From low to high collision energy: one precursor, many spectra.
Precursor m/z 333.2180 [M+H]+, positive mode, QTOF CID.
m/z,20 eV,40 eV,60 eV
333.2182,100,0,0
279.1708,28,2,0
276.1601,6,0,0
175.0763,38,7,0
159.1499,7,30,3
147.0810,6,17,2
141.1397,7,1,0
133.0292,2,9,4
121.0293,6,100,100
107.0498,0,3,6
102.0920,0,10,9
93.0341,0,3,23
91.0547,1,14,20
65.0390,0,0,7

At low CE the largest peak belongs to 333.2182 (C19H29N2O3+); by high CE, 121.0293 (C7H5O2+) is largest.
1. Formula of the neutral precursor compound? C19H28N2O3
2. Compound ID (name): 2-[(2R,6S)-4-(2-cyclobutoxybenzoyl)-2,6-dimethylpiperazin-1-yl]ethan-1-ol
3. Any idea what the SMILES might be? CC1CN(C(=O)c2ccccc2OC2CCC2)CC(C)N1CCO
